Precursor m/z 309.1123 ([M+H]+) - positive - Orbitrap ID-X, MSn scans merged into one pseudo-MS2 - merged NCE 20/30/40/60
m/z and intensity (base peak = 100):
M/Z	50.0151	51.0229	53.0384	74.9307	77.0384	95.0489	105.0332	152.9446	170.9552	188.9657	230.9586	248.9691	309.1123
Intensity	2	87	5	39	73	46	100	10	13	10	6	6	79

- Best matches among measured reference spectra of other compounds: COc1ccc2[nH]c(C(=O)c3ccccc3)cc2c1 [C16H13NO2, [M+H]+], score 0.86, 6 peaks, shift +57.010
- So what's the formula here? C19H16O4
- Which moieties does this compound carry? ester, benzene ring
- Write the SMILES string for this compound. CCc1cc2c(C)cc(=O)oc2cc1OC(=O)c1ccccc1
